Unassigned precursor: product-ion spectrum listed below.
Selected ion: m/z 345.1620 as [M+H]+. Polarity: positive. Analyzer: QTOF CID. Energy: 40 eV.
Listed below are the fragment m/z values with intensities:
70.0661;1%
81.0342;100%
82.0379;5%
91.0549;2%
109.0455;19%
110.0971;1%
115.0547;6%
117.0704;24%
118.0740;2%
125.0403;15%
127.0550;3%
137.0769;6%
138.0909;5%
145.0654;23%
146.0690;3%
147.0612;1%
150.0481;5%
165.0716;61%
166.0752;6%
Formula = C19H21FN2O3
Smiles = O=C(NC1CCCOc2c(F)cccc21)N(Cc1ccoc1)C1CC1
